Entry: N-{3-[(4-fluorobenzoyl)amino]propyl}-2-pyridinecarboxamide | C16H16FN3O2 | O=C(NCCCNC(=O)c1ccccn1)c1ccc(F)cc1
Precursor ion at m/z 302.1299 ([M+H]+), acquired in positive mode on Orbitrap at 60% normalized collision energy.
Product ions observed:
msms = {
    180.0819: 3,
    162.1024: 3,
    135.0550: 11,
    124.0390: 9,
    123.0345: 13,
    123.0237: 100,
    113.0394: 6,
    96.0440: 5,
    58.0649: 3
}
